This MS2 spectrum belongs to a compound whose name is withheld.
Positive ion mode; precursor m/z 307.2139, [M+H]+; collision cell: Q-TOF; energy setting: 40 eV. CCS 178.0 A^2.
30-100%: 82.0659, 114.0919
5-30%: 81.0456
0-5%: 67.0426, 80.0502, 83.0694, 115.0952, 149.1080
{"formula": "C16H26N4O2", "smiles": "COC1CC(C(=O)NCc2ccn(C3CCCC3)n2)N(C)C1"}
